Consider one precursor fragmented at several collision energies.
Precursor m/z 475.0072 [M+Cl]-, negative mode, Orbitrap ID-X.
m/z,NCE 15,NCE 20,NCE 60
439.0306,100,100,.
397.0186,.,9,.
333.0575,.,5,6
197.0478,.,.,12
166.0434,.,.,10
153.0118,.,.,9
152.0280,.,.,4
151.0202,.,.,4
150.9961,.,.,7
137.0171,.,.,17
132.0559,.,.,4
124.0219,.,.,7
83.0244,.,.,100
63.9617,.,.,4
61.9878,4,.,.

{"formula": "C17H17ClN4O4S2", "name": "N-[(2-CHLOROPHENYL)METHYL]-2-[2-METHYL-5-(5-METHYL-1,2,4-OXADIAZOL-3-YL)THIOPHENE-3-SULFONAMIDO]ACETAMIDE", "smiles": "Cc1nc(-c2cc(S(=O)(=O)NCC(=O)NCc3ccccc3Cl)c(C)s2)no1"}
